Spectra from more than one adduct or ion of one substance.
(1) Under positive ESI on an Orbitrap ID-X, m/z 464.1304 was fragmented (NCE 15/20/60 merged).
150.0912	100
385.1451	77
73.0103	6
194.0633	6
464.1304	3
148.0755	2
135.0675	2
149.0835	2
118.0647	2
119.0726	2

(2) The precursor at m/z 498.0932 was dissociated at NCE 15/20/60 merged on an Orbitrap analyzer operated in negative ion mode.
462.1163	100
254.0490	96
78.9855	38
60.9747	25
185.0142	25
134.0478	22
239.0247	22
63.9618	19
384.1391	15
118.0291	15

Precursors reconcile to 463.1231 from 464.1304 as [M+H]+, 463.1238 from 498.0932 as [M+Cl]-.
Elemental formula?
C21H25N3O5S2
Which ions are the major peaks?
from the [M+Cl]- precursor, 462.1163 C21H24N3O5S2-; 384.1391 C20H22N3O3S-; 78.9855 CH3O2S-; 63.9618 O2S-; 60.9747 CHOS-
Structure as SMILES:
COc1ccc(N(C(C)C(=O)NN=Cc2ccc(OC3CSC3)cc2)S(C)(=O)=O)cc1
